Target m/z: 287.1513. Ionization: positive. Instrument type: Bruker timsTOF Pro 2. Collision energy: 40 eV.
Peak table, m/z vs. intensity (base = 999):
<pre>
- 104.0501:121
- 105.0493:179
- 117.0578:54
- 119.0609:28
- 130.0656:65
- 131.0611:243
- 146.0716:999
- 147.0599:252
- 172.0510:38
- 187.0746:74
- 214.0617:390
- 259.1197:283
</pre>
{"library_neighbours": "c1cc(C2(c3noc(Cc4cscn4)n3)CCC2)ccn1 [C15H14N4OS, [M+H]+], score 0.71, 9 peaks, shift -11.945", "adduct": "[M+H]+", "candidate_formulas": "C13H23N2O3P (-2.1 ppm), C7H20ClFN8O (+2.7 ppm), C14H23ClN2O2 (-2.7 ppm), C15H18N4O2 (+3.7 ppm); 23 CHNOPSFCl formulas within 10 ppm", "formula": "C15H18N4O2", "fragments": "259.1197 C13H15N4O2+; 214.0617 C11H8N3O2+; 172.0510 C9H6N3O+; 146.0716 C8H8N3+; 130.0656 C9H8N+; 117.0578 C8H7N+; 104.0501 C7H6N+", "smiles": "c1cc(C2(c3noc(CC(=O)NCC)n3)CCC2)ccn1", "name": "N-ethyl-2-{3-[1-(pyridin-4-yl)cyclobutyl]-1,2,4-oxadiazol-5-yl}acetamide"}
